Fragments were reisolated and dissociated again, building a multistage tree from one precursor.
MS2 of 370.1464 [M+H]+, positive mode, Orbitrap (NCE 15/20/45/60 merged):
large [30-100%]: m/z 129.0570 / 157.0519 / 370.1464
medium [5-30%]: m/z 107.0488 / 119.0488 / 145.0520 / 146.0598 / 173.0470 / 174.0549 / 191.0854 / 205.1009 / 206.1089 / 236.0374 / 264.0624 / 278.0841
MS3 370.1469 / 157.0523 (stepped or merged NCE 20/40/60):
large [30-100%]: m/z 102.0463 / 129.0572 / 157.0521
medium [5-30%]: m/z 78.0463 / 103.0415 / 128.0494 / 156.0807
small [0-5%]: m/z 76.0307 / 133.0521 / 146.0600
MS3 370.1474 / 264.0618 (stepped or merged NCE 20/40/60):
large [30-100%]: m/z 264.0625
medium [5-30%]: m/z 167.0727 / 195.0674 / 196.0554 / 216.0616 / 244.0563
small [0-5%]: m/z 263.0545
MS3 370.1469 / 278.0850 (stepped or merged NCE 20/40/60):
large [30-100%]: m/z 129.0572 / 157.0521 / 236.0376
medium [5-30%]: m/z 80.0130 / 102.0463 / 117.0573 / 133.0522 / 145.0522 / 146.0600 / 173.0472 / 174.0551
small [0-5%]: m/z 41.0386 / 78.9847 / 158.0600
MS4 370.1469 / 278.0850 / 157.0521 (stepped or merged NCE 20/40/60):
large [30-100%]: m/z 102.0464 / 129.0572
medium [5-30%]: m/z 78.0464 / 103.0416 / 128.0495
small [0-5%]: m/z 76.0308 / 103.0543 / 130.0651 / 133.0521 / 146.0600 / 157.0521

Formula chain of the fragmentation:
C21H24NO3S+, minus C4H12NO2 gives C17H12OS+
C21H24NO3S+, minus C7H8 gives C14H16NO3S+
Anyone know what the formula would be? C21H23NO3S. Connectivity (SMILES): CCCN1CC(c2ccc(S(C)(=O)=O)cc2)=C(c2ccc(C)cc2)C1=O. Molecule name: Imrecoxib.
